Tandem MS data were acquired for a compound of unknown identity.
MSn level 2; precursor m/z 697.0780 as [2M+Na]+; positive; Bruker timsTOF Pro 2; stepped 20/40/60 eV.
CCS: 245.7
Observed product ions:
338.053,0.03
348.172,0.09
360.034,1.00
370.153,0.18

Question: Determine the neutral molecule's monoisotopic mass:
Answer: 337.0442
Question: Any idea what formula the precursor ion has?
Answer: C30H30N2NaO8S4+
Question: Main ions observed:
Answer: 360.034 C15H15NNaO4S2+
Question: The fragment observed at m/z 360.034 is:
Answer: C15H15NNaO4S2+
Question: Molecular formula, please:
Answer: C15H15NO4S2
Question: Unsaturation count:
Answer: 9
Question: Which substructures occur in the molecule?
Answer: carboxylic acid, sulfonamide, benzene ring, pyrrolidine, thiophene
Question: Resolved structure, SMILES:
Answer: O=C(O)C1CC2CCC1N2S(=O)(=O)c1csc2ccccc12
Question: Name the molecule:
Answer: 7-(1-benzothiophene-3-sulfonyl)-7-azabicyclo[2.2.1]heptane-2-carboxylic acid
